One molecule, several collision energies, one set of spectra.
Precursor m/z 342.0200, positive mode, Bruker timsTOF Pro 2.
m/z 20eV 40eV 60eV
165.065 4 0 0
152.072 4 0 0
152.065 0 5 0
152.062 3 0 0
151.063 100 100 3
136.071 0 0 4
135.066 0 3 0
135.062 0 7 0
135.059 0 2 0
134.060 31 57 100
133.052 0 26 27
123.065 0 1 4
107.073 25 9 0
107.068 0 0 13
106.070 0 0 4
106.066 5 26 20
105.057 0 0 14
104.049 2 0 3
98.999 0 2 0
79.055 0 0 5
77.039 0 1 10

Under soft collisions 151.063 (C8H9NO2+) leads; under hard collisions 134.060 (C8H8NO+) leads.
Adduct	[M+H]+
Fragments	151.063 C8H9NO2+, 134.060 C8H8NO+, 107.073 C7H9N+, 106.066 C7H8N+, 105.057 C7H7N+, 77.039 C6H5+
Formula	C14H12ClNO5S
Smiles	Cc1cc(NS(=O)(=O)c2cccc(Cl)c2O)ccc1C(=O)O
Name	4-(3-chloro-2-hydroxybenzenesulfonamido)-2-methylbenzoic acid
